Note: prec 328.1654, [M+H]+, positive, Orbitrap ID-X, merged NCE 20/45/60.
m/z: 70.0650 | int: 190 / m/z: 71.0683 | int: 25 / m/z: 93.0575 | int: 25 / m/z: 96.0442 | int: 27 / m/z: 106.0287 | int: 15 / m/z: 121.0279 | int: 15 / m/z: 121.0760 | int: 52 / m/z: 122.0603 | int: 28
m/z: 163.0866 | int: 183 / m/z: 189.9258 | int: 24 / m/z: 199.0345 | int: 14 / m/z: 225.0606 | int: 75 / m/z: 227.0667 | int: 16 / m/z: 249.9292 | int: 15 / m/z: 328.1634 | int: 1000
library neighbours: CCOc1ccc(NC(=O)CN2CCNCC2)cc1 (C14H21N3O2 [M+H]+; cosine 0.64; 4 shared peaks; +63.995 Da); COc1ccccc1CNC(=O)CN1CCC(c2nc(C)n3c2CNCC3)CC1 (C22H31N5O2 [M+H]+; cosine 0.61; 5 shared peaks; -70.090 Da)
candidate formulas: C16H23F2N3S (+0.1 ppm), C18H21N3O3 (-0.5 ppm), C15H25ClF3NO (+1.4 ppm), C13H30ClN3S2 (+3.5 ppm); 18 CHNOPSFCl formulas within 5 ppm
formula: C18H21N3O3
